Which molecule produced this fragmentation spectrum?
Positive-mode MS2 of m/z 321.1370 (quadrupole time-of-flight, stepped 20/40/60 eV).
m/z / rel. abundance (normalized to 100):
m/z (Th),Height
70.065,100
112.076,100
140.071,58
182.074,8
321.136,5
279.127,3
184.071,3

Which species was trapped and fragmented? [M+H]+. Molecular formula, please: C17H21ClN2O2. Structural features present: amide; benzene ring; pyrrolidine; aryl chloride. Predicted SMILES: CC(=O)N1CCCC1C(=O)N1CC(Cc2ccccc2Cl)C1. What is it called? 1-(2-{3-[(2-chlorophenyl)methyl]azetidine-1-carbonyl}pyrrolidin-1-yl)ethan-1-one.
